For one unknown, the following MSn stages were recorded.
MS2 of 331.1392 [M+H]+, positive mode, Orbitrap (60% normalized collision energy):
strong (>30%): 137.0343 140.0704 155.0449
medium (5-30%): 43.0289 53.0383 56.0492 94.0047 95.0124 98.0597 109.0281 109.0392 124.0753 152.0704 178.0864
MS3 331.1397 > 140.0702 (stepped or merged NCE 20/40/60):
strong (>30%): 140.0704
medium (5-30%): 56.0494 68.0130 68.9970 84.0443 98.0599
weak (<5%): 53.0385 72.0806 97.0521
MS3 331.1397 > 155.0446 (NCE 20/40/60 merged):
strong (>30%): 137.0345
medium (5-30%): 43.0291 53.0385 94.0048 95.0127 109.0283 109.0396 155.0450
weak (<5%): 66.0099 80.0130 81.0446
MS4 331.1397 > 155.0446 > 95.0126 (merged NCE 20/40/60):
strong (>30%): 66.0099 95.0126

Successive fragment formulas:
C16H19N4O4+ -(C9H9N3O2)-> C7H10NO2+
Elemental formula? C16H18N4O4
Any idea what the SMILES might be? Cc1cc(OC2CN(C(=O)c3ccc(=O)n(C)n3)C2)cc(=O)n1C
What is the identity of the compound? 6-(3-((1,6-dimethyl-2-oxo-1,2-dihydropyridin-4-yl)oxy)azetidine-1-carbonyl)-2-methylpyridazin-3(2H)-one
